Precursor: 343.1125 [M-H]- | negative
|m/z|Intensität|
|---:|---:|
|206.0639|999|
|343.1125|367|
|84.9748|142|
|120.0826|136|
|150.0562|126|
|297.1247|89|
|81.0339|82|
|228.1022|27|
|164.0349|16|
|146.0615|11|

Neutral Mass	344.1195
Formula	C18H20N2O3S
Fragments	297.1247 C17H17N2O3-, 206.0639 C11H12NOS-, 150.0562 C8H8NO2-, 120.0826 C8H10N-, 84.9748 C3HOS-, 81.0339 C5H5O-
Smiles	Cc1ccoc1C(=O)N1CSCC1C(=O)Nc1cccc(C)c1C
Instrument	Bruker timsTOF Pro 2
Collision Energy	20/40/60 eV combined
Ccs	190.8
